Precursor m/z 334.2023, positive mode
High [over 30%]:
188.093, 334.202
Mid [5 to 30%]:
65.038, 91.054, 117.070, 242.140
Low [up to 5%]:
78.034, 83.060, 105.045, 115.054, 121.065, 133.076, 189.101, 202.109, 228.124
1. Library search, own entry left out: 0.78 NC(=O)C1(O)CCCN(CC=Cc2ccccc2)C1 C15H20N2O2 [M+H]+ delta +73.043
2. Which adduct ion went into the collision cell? [M+H]+
3. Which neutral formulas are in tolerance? C16H28FNO5 (-0.4 ppm), C20H23N5 (-1.0 ppm), C12H27N7O2S (+1.0 ppm), C9H25F2N7O4 (+4.2 ppm); 9 CHNOPSFCl formulas within 5 ppm
4. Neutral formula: C20H23N5
5. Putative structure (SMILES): Cc1cnn(-c2cc(N3CCC(Cc4ccccc4)CC3)ncn2)c1
6. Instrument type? Orbitrap ID-X, MSn scans merged into one pseudo-MS2
7. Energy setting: stepped or merged NCE 20/40/60
